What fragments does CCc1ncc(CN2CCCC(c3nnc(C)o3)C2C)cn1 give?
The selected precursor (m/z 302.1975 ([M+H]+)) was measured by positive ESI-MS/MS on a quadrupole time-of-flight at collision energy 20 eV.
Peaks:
+++ (over 30%)	139.0878 [C7H11N2O+], 302.1988 [C16H24N5O+]
++ (5 to 30%)	121.0766 [C7H9N2+], 123.0923 [C7H11N2+], 180.1138 [C9H14N3O+], 182.1295 [C9H16N3O+], 245.1414 [C13H17N4O+], 247.1567, 260.1881 [C14H22N5+]
+ (up to 5%)	124.0905, 137.0716 [C7H9N2O+], 166.0984 [C8H12N3O+]
